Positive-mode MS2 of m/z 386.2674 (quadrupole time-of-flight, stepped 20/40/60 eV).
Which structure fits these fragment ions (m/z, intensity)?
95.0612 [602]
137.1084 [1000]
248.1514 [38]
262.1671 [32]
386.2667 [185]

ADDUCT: [M+H]+
NEUTRAL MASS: 385.2590
FORMULA: C20H31N7O
SMILES: CNC(=O)c1nc(C)c(C)c(N2CCC(NCc3cn(C(C)C)nc3C)C2)n1
